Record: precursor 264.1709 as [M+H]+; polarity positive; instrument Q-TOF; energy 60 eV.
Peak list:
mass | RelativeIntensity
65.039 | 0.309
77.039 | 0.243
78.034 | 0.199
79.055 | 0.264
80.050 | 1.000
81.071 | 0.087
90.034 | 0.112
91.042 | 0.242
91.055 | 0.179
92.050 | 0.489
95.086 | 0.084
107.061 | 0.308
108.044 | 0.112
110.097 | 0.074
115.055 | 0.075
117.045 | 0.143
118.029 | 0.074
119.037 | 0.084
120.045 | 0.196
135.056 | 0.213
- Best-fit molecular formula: C14H21N3O2
- Candidate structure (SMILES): NCc1cc(C(=O)NC2CCCCC2CO)ccn1
